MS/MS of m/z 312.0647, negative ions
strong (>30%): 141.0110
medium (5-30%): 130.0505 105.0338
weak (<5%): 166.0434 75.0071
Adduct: [M-H]-
Candidate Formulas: C14H16ClNO5 (+0.9 ppm), C11H18F2NO3PS (+2.1 ppm), C13H11N7OS (-8.3 ppm); 61 CHNOPSFCl formulas within 10 ppm
Formula: C14H16ClNO5
Fragments: 141.0110 C7H6ClO-; 130.0505 C5H8NO3-; 105.0338 C7H5O-
Smiles: Cc1cc(OCC(=O)N2CCOC(C(=O)O)C2)ccc1Cl
Instrument: Bruker timsTOF Pro 2
Collision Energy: 60 eV
Ccs: 178.4
